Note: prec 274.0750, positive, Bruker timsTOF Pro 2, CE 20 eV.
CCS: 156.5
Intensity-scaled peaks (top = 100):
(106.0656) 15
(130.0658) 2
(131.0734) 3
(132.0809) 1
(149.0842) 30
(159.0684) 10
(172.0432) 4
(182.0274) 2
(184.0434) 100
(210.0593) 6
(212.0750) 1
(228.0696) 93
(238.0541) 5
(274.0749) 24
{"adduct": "[M+H]+", "neutral_mass": "273.0671", "formula": "C11H15NO5S", "fragments": "238.0541 C11H12NO3S+, 228.0696 C10H14NO3S+, 210.0593 C10H12NO2S+, 184.0434 C8H10NO2S+, 172.0432 C7H10NO2S+, 159.0684 C10H9NO+, 149.0842 C9H11NO+, 106.0656 C7H8N+", "neutral_losses": "H4O2 (two waters) to 238.0541, CH2O2 (formic acid (or H2O + CO)) to 228.0696", "smiles": "CC(O)(CNc1ccccc1S(C)(=O)=O)C(=O)O"}
